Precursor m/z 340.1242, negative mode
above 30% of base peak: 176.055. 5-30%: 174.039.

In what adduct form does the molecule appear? [M-H]-
Candidate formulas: C17H19N5OS (+1.3 ppm), C14H17F2N5O3 (+4.5 ppm), C11H22Cl2FN7 (+5.0 ppm), C12H19F4N5S (+5.1 ppm), C11H21ClF5N3O (+6.3 ppm); 55 CHNOPSFCl formulas within 10 ppm
Q: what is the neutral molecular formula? C17H19N5OS
What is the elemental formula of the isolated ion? C17H18N5OS-
Peak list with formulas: 176.055 C10H10NS-, 174.039 C10H8NS-
Annotation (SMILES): Cc1cc(C)c2c(C)c(C(=O)NCCNc3cnccn3)sc2n1
Instrument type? Bruker timsTOF Pro 2
Which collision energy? 40 eV
Collision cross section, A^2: 187.4
